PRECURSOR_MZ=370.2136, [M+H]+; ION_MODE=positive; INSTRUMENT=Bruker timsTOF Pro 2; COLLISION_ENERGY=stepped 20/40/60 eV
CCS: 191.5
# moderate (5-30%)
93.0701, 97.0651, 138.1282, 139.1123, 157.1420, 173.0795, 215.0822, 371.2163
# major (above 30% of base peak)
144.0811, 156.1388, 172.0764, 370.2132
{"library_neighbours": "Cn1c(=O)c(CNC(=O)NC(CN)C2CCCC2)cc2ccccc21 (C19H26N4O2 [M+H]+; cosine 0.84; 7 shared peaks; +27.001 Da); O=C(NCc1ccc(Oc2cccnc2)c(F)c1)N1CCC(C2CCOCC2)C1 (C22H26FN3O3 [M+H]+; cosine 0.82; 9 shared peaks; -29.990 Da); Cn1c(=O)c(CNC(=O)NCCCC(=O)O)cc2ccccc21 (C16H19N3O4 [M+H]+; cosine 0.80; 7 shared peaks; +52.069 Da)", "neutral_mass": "369.2052", "formula": "C21H27N3O3", "smiles": "Cn1c(=O)c(CNC(=O)N2CC(C)(C)C2C2CCCO2)cc2ccccc21", "name": "3,3-dimethyl-N-[(1-methyl-2-oxo-1,2-dihydroquinolin-3-yl)methyl]-2-(oxolan-2-yl)azetidine-1-carboxamide"}
